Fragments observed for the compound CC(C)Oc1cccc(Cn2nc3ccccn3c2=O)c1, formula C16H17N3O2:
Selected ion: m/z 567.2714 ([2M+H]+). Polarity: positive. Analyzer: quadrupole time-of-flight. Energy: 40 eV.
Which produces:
284.140 = 100 <C16H18N3O2+>; 242.093 = 62 <C13H12N3O2+>; 149.097 = 23 <C10H13O+>; 148.052 = 11 <C7H6N3O+>; 107.051 = 2 <C7H7O+>
